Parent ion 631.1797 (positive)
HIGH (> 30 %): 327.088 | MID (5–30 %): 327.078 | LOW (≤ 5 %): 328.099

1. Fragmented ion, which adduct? [2M+Na]+
2. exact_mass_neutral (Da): 304.0960
3. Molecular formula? C17H12N4O2
4. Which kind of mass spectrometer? Bruker timsTOF Pro 2
5. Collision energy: 20/40/60 eV combined
6. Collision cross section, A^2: 236.8
